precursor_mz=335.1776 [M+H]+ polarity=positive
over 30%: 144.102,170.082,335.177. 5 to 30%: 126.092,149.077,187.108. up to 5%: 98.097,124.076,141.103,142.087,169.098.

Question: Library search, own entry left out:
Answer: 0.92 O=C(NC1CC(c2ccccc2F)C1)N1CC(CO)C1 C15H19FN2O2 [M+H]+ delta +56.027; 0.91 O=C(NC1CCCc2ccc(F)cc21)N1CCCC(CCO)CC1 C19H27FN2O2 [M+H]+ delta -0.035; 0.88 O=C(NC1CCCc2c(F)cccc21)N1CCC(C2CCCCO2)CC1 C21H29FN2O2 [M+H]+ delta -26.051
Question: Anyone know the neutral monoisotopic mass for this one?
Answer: 334.1693
Question: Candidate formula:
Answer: C18H23FN2O3
Question: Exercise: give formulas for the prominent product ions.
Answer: 170.082 C8H12NO3+; 149.077 C10H10F+; 144.102 C7H14NO2+
Question: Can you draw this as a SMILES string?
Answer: c12cccc(F)c1CCCC2NC(=O)N1CCC(C(=O)O)C(C)C1
Question: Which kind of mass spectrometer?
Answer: Bruker timsTOF Pro 2
Question: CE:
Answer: 20 eV
Question: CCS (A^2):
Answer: 179.3
